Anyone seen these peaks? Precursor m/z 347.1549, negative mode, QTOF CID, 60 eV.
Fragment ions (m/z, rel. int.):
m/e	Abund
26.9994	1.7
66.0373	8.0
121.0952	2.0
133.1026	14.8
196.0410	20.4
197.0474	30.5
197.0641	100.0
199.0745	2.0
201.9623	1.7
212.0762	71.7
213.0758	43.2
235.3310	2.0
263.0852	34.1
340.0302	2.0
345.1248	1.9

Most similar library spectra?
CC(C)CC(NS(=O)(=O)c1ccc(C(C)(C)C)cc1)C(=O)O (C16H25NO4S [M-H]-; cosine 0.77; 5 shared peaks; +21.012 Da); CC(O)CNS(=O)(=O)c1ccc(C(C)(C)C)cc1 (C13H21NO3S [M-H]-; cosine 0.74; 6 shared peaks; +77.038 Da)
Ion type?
[M-H]-
What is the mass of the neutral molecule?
348.1620
Suggest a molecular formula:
C17H24N4O2S
Best-matching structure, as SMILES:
CC(C)(C)c1ccc(S(=O)(=O)NCc2cn(C3CCC3)nn2)cc1
